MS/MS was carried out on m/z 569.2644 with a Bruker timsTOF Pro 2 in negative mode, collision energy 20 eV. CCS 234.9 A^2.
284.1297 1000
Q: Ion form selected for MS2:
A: [2M-H]-
Q: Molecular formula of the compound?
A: C17H19NO3
Q: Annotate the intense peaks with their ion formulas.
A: 284.1297 C17H18NO3-
